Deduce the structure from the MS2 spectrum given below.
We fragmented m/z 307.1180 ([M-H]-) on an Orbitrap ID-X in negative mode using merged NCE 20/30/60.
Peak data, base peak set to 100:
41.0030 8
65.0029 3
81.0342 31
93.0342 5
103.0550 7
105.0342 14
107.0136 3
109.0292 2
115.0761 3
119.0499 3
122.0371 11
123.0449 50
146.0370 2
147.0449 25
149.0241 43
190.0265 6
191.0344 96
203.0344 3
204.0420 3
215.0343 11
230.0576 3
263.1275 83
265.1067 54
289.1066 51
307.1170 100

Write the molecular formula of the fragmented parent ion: C16H19O6-. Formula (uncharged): C16H20O6. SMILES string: CC1CCCC(O)CC(=O)c2c(O)cc(O)cc2CC(=O)O1.
